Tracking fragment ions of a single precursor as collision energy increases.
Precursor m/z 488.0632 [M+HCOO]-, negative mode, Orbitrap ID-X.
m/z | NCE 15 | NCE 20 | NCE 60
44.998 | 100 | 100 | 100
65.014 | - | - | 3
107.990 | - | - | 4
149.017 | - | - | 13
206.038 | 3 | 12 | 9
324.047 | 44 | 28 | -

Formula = C17H21N3O5S3
Class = Carboxylic acids and derivatives / Carboxylic acid derivatives
Smiles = CN(C(=O)c1cc(-c2cccs2)n(C2CCS(=O)(=O)C2)n1)C1CCS(=O)(=O)C1
